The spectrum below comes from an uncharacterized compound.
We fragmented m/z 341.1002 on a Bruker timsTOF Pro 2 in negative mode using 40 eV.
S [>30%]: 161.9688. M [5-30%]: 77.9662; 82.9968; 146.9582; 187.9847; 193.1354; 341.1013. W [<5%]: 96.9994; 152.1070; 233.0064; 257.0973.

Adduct [M-H]- -> M = 341.1002 + 1.0073 = 342.1075 Da
Entry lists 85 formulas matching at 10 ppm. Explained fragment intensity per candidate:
C15H22N2O3S2 +0.9 ppm, 100%
C12H23FN2O4S2 -2.5 ppm, 100%
C10H23ClN6OS2 +3.4 ppm, 94%
C9H23N6O2PS2 +3.9 ppm, 98%
C12H20F2N2O5S +4.0 ppm, 98%
Coverage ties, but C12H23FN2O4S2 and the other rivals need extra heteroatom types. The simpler C15H22N2O3S2 is right (+0.9 ppm; RDBE 6).
Candidate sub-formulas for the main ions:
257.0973 C11H17N2O3S-, loss of C4H4S
193.1354 C11H17N2O-, loss of C4H4O2S2
187.9847 C6H6NO2S2-, loss of C9H15NO
161.9688 C4H4NO2S2-, loss of C11H17NO
146.9582 C4H3O2S2-, loss of C11H18N2O
82.9968 C4H3S-, loss of C11H18N2O3S
77.9662 NO2S-, loss of C15H21NOS
Substructure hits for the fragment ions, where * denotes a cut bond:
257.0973 *S(=O)(=O)NC(C)C(=O)NCCC1=CCCCC1
193.1354 *NC(C)C(=O)NCCC1=CCCCC1
187.9847 *C(C)NS(=O)(=O)c1cccs1
161.9688 *NS(=O)(=O)c1cccs1
The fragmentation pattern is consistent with CC(NS(=O)(=O)c1cccs1)C(=O)NCCC1=CCCCC1, formula C15H22N2O3S2.
